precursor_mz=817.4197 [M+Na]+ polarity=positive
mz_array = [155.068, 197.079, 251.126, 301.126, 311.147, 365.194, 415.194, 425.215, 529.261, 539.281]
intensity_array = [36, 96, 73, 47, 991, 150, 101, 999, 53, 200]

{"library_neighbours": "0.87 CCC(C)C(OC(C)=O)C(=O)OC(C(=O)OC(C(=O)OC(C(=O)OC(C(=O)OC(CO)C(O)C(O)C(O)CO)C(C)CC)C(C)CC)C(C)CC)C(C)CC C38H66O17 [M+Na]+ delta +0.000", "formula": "C38H66O17", "class": "Organic acids and derivatives > Carboxylic acids and derivatives > Hexacarboxylic acids and derivatives", "smiles": "CCC(C)C(OC(C)=O)C(=O)OC(C(=O)OC(C(=O)OC(C(=O)OC(C(=O)OCC(O)C(O)C(O)C(O)CO)C(C)CC)C(C)CC)C(C)CC)C(C)CC", "instrument": "Orbitrap ID-X", "collision_energy": "45% (normalized)"}
